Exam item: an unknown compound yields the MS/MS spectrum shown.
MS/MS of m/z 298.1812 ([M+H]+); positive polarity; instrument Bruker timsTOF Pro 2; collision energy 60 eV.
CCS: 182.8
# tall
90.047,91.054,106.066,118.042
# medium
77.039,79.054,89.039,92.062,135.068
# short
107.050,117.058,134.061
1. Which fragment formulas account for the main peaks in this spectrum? 118.042 C8H6O+, 106.066 C7H8N+, 90.047 C7H6+
2. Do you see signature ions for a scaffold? 91.054 = benzyl/tropylium, 77.039 = phenyl
3. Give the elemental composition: C19H23NO2
4. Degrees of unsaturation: 9
5. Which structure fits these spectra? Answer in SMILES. CC(C)C(C)NC(=O)c1ccc(COc2ccccc2)cc1
6. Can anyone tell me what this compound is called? N-(3-methylbutan-2-yl)-4-(phenoxymethyl)benzamide
